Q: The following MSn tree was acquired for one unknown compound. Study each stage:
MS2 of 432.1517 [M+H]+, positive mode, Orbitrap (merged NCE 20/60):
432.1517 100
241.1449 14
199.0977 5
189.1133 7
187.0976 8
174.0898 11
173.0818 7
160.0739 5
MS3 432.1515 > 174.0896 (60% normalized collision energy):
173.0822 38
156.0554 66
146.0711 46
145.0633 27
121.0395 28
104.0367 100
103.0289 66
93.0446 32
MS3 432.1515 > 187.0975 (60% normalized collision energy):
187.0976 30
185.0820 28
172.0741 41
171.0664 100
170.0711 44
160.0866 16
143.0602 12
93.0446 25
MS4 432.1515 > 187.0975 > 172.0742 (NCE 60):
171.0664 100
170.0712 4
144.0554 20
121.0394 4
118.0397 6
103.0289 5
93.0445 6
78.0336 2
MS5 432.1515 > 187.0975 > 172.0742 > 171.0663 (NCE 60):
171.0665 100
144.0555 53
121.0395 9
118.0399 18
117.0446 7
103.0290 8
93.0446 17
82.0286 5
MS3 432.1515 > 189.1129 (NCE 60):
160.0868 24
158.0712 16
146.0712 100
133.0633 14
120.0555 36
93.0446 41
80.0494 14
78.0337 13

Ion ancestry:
C20H26N5O2S2+ -(C11H16NO2S2)-> C9H10N4+
C20H26N5O2S2+ -(C10H15NO2S2)-> C10H11N4+ -(CH3)-> C9H8N4+ -(H)-> C9H7N4+
C20H26N5O2S2+ -(C10H13NO2S2)-> C10H13N4+
FORMULA: C20H25N5O2S2
NAME: (Chimeric precursor selection)
SMILES: O=S(=O)(c1cccs1)N1CCCC2(C1)Nc1cccnc1N=C2NC1CCCC1
